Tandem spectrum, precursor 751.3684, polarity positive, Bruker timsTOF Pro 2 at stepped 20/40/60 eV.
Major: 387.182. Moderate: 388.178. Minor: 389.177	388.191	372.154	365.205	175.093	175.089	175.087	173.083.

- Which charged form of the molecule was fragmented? [2M+Na]+
- Empirical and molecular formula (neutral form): C21H24N4O2
- Groups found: amide, methoxy, benzene ring, pyridine, indole
- Propose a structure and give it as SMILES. COc1cccc2[nH]cc(CCNC(=O)c3ccc(NCC4CC4)nc3)c12
- Identity: 6-[(cyclopropylmethyl)amino]-N-[2-(4-methoxy-1H-indol-3-yl)ethyl]pyridine-3-carboxamide
